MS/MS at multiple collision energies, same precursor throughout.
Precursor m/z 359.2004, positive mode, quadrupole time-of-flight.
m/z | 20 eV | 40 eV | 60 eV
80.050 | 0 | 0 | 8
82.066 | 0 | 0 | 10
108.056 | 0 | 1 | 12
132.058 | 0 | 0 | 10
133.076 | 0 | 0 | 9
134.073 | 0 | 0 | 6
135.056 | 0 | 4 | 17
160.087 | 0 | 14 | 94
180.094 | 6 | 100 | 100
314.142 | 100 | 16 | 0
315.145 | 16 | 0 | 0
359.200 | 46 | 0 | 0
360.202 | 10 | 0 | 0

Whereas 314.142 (C16H17FN5O+) is the most intense fragment under gentle conditions, 180.094 (C9H11FN3+) prevails under harsh ones.
Adduct	[M+H]+
Formula	C18H23FN6O
Smiles	CN(C)C(=O)c1ccc(N(C)CC2CC(F)CN2c2ccncn2)nc1
